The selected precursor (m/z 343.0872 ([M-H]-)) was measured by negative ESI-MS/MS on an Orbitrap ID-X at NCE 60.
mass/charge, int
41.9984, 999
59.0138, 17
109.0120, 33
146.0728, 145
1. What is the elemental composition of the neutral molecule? C16H16N4O3S
2. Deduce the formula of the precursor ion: C16H15N4O3S-
3. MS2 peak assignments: 146.0728 C8H8N3-, 109.0120 C6H5S-, 41.9984 CNO-
4. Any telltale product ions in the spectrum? 41.9984 = cyanate
5. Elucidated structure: Cc1cc2ncc(C(=O)NC(CC(=O)O)c3cccs3)c(C)n2n1
